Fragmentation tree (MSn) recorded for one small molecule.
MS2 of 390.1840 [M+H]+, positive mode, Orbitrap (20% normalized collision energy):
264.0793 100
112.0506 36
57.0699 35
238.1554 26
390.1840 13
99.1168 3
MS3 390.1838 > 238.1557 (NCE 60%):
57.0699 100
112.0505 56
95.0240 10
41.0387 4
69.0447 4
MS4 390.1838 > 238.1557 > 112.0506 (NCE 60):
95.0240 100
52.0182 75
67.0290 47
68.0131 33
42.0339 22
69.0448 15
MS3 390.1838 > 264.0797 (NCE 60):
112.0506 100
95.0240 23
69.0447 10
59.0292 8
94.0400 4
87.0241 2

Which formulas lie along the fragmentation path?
C17H26F2N3O5+ -(C8H14O)-> C9H12F2N3O4+
Give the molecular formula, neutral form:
C17H25F2N3O5
Structure, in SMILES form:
CCCC(CCC)C(=O)Nc1ccn(C2OC(CO)C(O)C2(F)F)c(=O)n1
